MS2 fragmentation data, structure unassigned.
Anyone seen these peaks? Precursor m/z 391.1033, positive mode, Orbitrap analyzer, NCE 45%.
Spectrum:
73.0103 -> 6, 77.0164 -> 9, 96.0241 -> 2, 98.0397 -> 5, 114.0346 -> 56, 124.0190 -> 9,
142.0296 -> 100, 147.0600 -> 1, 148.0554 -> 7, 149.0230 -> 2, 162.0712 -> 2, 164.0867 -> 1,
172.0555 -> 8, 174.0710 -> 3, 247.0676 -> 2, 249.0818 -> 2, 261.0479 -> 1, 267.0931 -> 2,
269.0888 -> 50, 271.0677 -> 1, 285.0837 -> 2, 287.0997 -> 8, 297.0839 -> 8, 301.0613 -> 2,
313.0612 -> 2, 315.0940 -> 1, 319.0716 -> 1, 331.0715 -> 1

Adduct [M+H]+ -> M = 391.1033 - 1.0073 = 390.0960 Da
Only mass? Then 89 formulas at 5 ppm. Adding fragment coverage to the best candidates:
C18H16F2N4O2S -0.5 ppm, 100%
C9H18F3N8O2PS -0.7 ppm, 100%
C19H20FN2O2PS -1.8 ppm, 99%
Parsimony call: C18H16F2N4O2S (-0.5 ppm, RDBE 12) beats C9H18F3N8O2PS, which covers the fragments equally but needs more heteroatom kinds.
Peak-by-peak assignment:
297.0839 C17H11F2N2O+, loss of CH6N2OS
287.0997 C16H13F2N2O+, loss of C2H4N2OS
269.0888 C16H11F2N2+, loss of C2H6N2O2S
172.0555 C11H7FN+, loss of C7H10FN3O2S
148.0554 C9H7FN+, loss of C9H10FN3O2S
124.0190 C6H3FNO+, loss of C12H14FN3OS
98.0397 C5H5FN+, loss of C13H12FN3O2S
77.0164 CH5N2S+, loss of C17H12F2N2O2
73.0103 C3H5S+, loss of C15H12F2N4O2
The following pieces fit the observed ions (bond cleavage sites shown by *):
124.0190 *C(=O)c1ccc(F)cn1
98.0397 *c1ccc(F)cn1
77.0164 *N=C(N)S*
Conclusion: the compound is NC1=NC2(c3cc(NC(=O)c4ccc(F)cn4)ccc3F)COCC2CS1, formula C18H16F2N4O2S.
